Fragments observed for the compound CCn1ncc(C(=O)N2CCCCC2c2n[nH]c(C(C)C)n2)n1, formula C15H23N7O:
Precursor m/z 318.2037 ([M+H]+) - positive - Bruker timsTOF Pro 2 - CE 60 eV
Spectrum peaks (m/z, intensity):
96.0195 100 C3H2N3O+
124.0510 73 C5H6N3O+
162.1028 34 C9H12N3+
69.0082 12
178.1339 7 C10H16N3+
150.1030 6 C8H12N3+
92.0497 5 C6H6N+
136.0873 5 C7H10N3+
135.0792 5
134.0718 4 C7H8N3+
108.0561 4 C5H6N3+
148.0877 4 C8H10N3+
112.0871 4 C5H10N3+
70.0652 3 C4H8N+
125.0946 3
81.0448 3 C4H5N2+
Collision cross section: 178.9
